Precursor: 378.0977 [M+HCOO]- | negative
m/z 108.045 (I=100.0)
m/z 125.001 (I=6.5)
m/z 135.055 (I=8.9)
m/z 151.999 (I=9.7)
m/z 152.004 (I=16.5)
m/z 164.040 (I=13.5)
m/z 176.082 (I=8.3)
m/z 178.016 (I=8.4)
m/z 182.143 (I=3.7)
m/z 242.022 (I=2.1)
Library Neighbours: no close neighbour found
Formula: C15H16ClN5O2
Fragments: 152.004 C6H3ClN3-; 135.055 C7H7N2O-; 108.045 C6H6NO-
Smiles: Cc1noc(CC2(O)CCCN(c3ccc(Cl)c(C#N)n3)C2)n1
Instrument: Bruker timsTOF Pro 2
Collision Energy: 60 eV
Ccs: 188.9
